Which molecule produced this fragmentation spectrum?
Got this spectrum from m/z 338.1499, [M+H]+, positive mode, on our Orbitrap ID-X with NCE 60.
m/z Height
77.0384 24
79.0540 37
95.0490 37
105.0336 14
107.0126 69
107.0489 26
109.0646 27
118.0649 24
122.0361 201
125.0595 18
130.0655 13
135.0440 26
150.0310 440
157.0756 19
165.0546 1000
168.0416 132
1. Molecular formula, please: C19H19N3O3
2. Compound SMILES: COc1cccc(OC)c1C(=O)Nc1cnn(-c2ccccc2)c1C
